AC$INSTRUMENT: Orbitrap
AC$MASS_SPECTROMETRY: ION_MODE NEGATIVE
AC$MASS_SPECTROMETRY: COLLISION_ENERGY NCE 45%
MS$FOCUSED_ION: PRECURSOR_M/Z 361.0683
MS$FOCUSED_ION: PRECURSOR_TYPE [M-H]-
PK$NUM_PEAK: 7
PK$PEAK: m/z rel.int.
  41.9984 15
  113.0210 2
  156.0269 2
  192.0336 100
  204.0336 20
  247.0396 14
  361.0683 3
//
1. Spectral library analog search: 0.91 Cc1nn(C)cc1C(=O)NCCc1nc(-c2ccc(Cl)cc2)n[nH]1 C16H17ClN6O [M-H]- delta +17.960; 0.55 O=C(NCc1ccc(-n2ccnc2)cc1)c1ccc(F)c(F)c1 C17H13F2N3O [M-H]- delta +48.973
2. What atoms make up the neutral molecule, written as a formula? C17H13ClF2N4O
3. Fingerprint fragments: 41.9984 = cyanate
4. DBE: 12
5. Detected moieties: amide, benzene ring, aryl fluoride, aryl chloride
6. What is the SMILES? c1cc(-c2n[nH]c(CCNC(=O)c3cc(F)cc(F)c3)n2)ccc1Cl
